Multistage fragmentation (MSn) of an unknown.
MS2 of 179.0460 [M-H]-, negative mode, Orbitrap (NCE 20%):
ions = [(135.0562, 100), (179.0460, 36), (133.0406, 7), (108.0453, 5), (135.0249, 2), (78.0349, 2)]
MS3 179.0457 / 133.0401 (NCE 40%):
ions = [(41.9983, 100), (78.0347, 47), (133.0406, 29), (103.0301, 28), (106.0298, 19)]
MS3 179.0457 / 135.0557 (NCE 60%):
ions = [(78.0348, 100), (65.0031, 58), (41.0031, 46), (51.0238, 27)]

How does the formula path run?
C8H7N2O3-, minus CH2O2 gives C7H5N2O-
C8H7N2O3-, minus CO2 gives C7H7N2O-
Candidate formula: C8H8N2O3. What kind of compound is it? Amino acids, peptides, and analogues. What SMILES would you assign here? O=C(O)CNC(=O)c1cccnc1. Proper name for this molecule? Nicotinuric acid.
